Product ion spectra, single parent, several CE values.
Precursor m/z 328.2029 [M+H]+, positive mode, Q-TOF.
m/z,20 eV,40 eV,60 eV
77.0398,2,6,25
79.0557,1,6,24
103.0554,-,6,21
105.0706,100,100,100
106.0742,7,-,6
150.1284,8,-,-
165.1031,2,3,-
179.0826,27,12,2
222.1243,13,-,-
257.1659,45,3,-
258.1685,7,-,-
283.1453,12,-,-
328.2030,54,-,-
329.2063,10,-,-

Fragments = 283.1453 C17H19N2O2+, 222.1243 C11H16N3O2+, 179.0826 C9H11N2O2+, 105.0706 C8H9+, 103.0554 C8H7+, 79.0557 C6H7+, 77.0398 C6H5+
Formula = C19H25N3O2
Smiles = c1ccc(CN(CC)C(=O)c2c(C)nc(C(C)C)[nH]c2=O)cc1C
